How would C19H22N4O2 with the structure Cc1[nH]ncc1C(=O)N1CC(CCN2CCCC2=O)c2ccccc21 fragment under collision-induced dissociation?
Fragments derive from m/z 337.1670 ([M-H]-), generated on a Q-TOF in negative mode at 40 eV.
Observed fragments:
strong (>30%): 84.045 [C4H6NO-] 227.118 [C14H15N2O-] 229.136 [C14H17N2O-]
medium (5-30%): 109.041 [C5H5N2O-] 337.167 [C19H21N4O2-]
weak (<5%): 108.034 [C5H4N2O-] 116.051 [C8H6N-]
CCS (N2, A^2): 178.9
